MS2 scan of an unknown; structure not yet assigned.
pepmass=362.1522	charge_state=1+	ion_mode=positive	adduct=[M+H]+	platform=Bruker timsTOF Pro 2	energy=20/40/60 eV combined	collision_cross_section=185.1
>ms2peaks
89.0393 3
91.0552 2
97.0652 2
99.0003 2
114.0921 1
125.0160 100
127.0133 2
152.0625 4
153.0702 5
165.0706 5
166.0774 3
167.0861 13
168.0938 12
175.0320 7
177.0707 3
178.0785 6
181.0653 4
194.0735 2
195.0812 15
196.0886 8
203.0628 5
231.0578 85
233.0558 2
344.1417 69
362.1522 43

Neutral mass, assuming [M+H]+: 362.1522 - 1.0073 = 361.1449 Da.
Exam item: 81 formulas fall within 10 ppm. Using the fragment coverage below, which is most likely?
C15H21F2N3O5 0.0 ppm, 86%
C12H24N7O2PS -0.2 ppm, 98%
C20H24ClNO3 +1.3 ppm, 98%
C19H24NO4P +1.7 ppm, 99%
C10H22ClF2N7O3 +2.4 ppm, 86%
Explained-intensity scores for C20H24ClNO3 and C19H24NO4P are indistinguishable; the molecular formula is C20H24ClNO3 (+1.3 ppm, RDBE 9).
Interpreting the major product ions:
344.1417 C20H23ClNO2+, loss of water (H2O)
231.0578 C14H12ClO+, loss of C6H13NO2
203.0628 C13H12Cl+, loss of C7H13NO3
195.0812 C14H11O+, loss of C6H14ClNO2
178.0785 C14H10+, loss of C6H15ClNO3
168.0938 C13H12+, loss of C7H13ClNO3
167.0861 C13H11+, loss of C7H14ClNO3
153.0702 C12H9+, loss of C8H16ClNO3
125.0160 C7H6Cl+, loss of C13H19NO3; chlorobenzyl
Fragmentation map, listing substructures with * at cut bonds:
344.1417 *C1(CNCc2cccc(OCc3ccccc3Cl)c2)CCOCC1
231.0578 *Cc1cccc(OCc2ccccc2Cl)c1
195.0812 *Cc1cccc(OCc2ccccc2*)c1
125.0160 *Cc1ccccc1Cl
Pretty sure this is OC1(CNCc2cccc(OCc3ccccc3Cl)c2)CCOCC1 - formula checks out as C20H24ClNO3.
